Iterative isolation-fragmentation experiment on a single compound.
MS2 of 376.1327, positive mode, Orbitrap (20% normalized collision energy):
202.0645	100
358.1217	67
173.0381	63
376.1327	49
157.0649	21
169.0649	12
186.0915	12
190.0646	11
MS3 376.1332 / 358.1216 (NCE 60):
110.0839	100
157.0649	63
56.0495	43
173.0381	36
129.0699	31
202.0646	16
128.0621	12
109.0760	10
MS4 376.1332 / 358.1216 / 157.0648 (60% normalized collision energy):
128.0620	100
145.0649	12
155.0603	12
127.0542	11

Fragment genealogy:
C18H22N3O4S+, minus H2O gives C18H20N3O3S+, minus C7H11N3O2S gives C11H9O+
{"adduct": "[M+H]+", "formula": "C18H21N3O4S", "smiles": "Cc1nn(C)c(C)c1S(=O)(=O)N1CCC2(CC1)OC(=O)c1ccccc12"}
